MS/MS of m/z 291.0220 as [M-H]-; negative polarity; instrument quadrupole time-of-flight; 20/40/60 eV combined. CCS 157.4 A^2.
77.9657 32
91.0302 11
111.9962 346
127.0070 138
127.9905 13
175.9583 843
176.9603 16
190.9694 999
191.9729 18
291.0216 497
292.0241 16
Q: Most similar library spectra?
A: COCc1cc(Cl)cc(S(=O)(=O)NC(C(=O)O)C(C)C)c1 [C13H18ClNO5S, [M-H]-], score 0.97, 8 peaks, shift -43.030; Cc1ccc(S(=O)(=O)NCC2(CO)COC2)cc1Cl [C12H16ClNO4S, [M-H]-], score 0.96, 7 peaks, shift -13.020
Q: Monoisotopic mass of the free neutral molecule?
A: 292.0285
Q: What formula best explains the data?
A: C10H13ClN2O4S
Q: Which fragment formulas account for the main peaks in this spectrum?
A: 190.9694 C5H4ClN2O2S-; 175.9583 C5H3ClNO2S-; 111.9962 C5H3ClN-; 77.9657 NO2S-
Q: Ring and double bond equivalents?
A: 5
Q: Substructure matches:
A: carboxylic acid, sulfonamide, pyridine, aryl chloride
Q: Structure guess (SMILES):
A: CCCC(NS(=O)(=O)c1cncc(Cl)c1)C(=O)O
